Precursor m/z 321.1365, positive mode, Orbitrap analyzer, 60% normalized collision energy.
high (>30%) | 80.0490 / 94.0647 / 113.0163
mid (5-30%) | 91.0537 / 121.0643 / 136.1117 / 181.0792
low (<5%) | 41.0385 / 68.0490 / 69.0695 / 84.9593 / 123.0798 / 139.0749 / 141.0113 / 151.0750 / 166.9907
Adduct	[M+H]+
Formula	C15H20N4O2S
Groups	amide; thiazole
Smiles	CC(C)CC(C(=O)Nc1nc(CC(N)=O)cs1)n1cccc1
